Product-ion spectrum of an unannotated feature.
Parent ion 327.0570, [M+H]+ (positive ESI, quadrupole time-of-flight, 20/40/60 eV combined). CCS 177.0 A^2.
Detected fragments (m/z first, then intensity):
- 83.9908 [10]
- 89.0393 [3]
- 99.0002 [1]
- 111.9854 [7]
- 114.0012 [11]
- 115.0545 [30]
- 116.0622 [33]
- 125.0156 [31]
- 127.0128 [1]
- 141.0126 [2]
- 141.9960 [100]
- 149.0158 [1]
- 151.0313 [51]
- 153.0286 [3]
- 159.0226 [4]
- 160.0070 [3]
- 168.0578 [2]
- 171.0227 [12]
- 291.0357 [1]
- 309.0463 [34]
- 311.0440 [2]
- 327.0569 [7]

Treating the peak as [M+H]+ leaves a neutral of 327.0570 - 1.0073 = 326.0497 Da.
Formula: C14H15ClN2O3S, +1.6 ppm, RDBE 8 (one of 103 candidates at 10 ppm).
Taking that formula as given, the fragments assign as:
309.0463 C14H14ClN2O2S+, loss of water (H2O)
151.0313 C9H8Cl+, loss of C5H8N2O3S
141.9960 C5H4NO2S+, loss of C9H12ClNO
125.0156 C7H6Cl+, loss of C7H10N2O3S; chlorobenzyl
116.0622 C9H8+, loss of C5H8ClN2O3S
115.0545 C9H7+, loss of C5H9ClN2O3S
114.0012 C4H4NOS+, loss of C10H12ClNO2
111.9854 C4H2NOS+, loss of C10H14ClNO2
83.9908 C3H2NS+, loss of C11H14ClNO3
Taken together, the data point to O=C(NCC(CO)c1ccc(Cl)cc1)c1csc(CO)n1 (C14H15ClN2O3S).
